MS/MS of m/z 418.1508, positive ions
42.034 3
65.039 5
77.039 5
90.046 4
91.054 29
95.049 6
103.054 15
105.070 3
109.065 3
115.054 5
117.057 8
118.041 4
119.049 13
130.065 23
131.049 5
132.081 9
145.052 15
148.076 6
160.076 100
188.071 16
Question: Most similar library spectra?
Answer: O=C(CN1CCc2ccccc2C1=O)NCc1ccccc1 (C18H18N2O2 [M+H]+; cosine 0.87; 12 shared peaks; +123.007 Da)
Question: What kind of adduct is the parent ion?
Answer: [M+H]+
Question: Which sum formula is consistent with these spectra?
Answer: C22H19N5O4
Question: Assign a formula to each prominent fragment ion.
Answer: 160.076 C10H10NO+, 145.052 C9H7NO+, 132.081 C9H10N+, 130.065 C9H8N+, 119.049 C8H7O+, 117.057 C8H7N+, 103.054 C8H7+, 91.054 C7H7+
Question: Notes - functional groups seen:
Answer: lactam, imide, urea, benzene ring
Question: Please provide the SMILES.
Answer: CC1(c2cccc(-c3noc(CN4CCc5ccccc5C4=O)n3)c2)NC(=O)NC1=O
Question: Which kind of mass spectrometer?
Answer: Orbitrap ID-X, MSn scans merged into one pseudo-MS2
Question: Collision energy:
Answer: NCE 20/30/40/60 merged
